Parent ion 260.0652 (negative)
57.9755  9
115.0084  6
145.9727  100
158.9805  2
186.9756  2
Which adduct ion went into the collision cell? [M-H]-. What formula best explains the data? C8H15N5OS2. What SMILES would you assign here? CCN(CC)C(=O)CSc1n[nH]c(=S)n1N. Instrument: Orbitrap ID-X. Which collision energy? 30% (normalized).
